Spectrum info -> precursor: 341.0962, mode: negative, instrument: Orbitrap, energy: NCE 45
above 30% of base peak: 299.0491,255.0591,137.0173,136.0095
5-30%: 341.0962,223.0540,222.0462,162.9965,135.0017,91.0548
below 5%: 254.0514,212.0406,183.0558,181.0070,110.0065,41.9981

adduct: [M-H]-
neutral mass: 342.1038
formula: C18H18N2O3S
name: isopropyl 4-cyano-3-methyl-5-[(phenylacetyl)amino]-2-thiophenecarboxylate
smiles: Cc1c(C(=O)OC(C)C)sc(NC(=O)Cc2ccccc2)c1C#N
